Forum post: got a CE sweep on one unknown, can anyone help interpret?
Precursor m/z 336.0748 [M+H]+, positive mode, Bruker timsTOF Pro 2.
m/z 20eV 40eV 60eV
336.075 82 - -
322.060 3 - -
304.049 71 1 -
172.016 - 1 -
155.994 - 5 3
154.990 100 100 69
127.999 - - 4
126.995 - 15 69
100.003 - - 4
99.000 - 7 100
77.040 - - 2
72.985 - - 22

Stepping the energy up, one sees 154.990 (C7H4ClO2+) lose its lead to 99.000 (C5H4Cl+).
- Peak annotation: 304.049 C14H11ClN3O3+, 154.990 C7H4ClO2+, 126.995 C6H4ClO+, 99.000 C5H4Cl+
- MolecularFormula: C15H14ClN3O4
- Annotated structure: COC(=O)c1n[nH]c2c1CN(C(=O)c1cc(O)ccc1Cl)CC2
- Structure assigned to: methyl 5-(2-chloro-5-hydroxybenzoyl)-1H,4H,5H,6H,7H-pyrazolo[4,3-c]pyridine-3-carboxylate
